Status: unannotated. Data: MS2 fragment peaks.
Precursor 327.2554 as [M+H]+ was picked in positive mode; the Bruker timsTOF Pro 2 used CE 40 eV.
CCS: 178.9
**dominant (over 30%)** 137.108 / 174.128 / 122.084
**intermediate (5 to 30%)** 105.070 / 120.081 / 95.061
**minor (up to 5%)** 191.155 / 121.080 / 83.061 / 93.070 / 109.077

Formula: C20H30N4
Groups: secondary amine; tertiary amine; benzene ring; pyrrolidine; pyrazole
Smiles: C1CCCN1Cc1ccccc1CNCc1c[nH]nc1C(C)(C)C
